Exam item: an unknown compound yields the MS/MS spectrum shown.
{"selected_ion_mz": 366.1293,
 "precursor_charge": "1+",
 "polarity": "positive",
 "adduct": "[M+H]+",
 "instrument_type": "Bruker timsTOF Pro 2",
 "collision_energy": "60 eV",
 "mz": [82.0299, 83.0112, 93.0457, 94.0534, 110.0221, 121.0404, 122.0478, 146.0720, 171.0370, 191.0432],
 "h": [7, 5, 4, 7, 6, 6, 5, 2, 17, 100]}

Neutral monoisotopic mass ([M+H]+): 366.1293 - 1.0073 = 365.1220 Da
99 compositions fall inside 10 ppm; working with C15H14F3N7O (+2.3 ppm; RDBE 11).
Assign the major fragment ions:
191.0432 C7H6F3N2O+, loss of C8H9N5
171.0370 C7H5F2N2O+, loss of C8H10FN5
121.0404 C6H5N2O+, loss of C9H10F3N5
83.0112 C2H2F3+, loss of C13H13N7O
It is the C15H14F3N7O compound drawn as Cc1nn(CC(F)(F)F)cc1C(=O)Nc1cccc(-n2nnnc2C)c1.
